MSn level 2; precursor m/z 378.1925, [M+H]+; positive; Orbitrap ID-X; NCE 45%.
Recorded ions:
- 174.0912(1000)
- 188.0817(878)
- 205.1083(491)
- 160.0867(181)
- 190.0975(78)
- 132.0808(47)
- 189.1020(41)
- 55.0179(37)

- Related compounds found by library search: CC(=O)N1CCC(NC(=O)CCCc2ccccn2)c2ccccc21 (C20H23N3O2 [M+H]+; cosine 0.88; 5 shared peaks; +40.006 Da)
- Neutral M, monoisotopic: 377.1852
- Neutral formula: C21H23N5O2
- double_bond_equivalents: 13
- Elucidated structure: c1(C(C)NC(=O)c2cc3c(C)nn(C)c3nc2C)ccc2c(c1)CCC(=O)N2
